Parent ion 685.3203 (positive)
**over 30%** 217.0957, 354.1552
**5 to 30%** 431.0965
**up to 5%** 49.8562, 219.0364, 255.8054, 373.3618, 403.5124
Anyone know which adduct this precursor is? [2M+Na]+. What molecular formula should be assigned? C16H21N5O3. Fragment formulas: 217.0957 C10H14N2NaO2+. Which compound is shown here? N1-(1,3-dimethyl-1H-pyrazol-5-yl)-N2-[(furan-2-yl)methyl]pyrrolidine-1,2-dicarboxamide. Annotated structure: Cc1cc(NC(=O)N2CCCC2C(=O)NCc2ccco2)n(C)n1. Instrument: Bruker timsTOF Pro 2. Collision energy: 20/40/60 eV combined. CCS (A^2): 241.2.
